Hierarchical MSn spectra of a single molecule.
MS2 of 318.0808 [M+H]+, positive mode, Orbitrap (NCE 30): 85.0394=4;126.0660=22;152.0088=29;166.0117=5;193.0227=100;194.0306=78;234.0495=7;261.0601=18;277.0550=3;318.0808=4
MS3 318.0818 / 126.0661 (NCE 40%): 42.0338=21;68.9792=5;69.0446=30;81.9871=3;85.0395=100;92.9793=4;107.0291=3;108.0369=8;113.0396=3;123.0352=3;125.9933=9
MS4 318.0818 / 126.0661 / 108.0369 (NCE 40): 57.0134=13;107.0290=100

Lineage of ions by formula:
C14H13FN5OS+, minus C9H5FN2S gives C5H8N3O+
Formula: C14H12FN5OS
Class: Thiazoles
Smiles: CC(=NNc1nc(-c2ccc(F)cc2)cs1)c1nonc1C
